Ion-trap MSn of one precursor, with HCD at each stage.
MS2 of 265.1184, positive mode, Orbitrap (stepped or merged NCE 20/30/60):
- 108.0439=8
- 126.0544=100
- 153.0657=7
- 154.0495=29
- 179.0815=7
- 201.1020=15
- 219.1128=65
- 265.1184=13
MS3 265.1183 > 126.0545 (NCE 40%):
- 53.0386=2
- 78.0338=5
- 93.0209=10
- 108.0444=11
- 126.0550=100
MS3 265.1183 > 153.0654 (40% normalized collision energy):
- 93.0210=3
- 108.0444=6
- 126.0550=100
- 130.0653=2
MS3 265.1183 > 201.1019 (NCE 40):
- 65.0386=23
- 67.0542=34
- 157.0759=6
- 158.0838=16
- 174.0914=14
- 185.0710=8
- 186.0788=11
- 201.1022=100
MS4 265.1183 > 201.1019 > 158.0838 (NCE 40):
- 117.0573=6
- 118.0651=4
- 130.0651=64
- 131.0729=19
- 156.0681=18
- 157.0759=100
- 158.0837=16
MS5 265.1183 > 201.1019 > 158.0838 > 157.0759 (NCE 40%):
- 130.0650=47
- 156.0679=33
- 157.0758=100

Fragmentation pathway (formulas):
C13H17N2O4+ -(C7H9NO2)-> C6H8NO2+
C13H17N2O4+ -(C6H8O2)-> C7H9N2O2+
C13H17N2O4+ -(CH4O3)-> C12H13N2O+ -(C2H3O)-> C10H10N2+ -(H)-> C10H9N2+
Question: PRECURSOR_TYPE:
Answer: [M+H]+
Question: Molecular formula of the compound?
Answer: C13H16N2O4
Question: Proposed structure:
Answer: COc1ccnc(C(=O)NC(CC2CC2)C(=O)O)c1
